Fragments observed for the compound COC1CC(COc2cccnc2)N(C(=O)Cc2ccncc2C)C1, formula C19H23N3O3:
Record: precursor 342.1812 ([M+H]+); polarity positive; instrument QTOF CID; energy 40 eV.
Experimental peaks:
# minor [below 5%]
59.0748 199.1842 226.0192
# intermediate [5-30%]
106.0663 134.0585 176.1333
# dominant [above 30% of base peak]
161.1018 247.1462
